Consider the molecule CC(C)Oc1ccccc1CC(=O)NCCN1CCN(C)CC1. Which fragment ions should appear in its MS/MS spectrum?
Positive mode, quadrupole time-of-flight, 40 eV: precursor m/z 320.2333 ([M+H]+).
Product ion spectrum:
+++, >30%: 178.0872
++, 5-30%: 220.1338 127.1240 107.0499
+, <5%: 160.0763 149.0966 135.0451 134.0608 132.0814 101.1083
